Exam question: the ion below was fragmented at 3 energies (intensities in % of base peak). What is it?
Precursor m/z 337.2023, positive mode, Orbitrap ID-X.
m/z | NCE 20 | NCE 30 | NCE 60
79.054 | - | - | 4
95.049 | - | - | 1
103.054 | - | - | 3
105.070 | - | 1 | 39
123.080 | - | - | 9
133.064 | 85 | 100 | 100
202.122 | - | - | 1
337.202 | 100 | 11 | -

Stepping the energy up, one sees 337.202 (C20H25N4O+) lose its lead to 133.064 (C9H9O+).
1. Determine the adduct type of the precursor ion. [M+H]+
2. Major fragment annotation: 133.064 C9H9O+; 105.070 C8H9+
3. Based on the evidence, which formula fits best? C20H24N4O
4. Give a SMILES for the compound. Cc1ccc(C(=O)N2CCN(c3ccc(C4CC4)nn3)CC2)c(C)c1
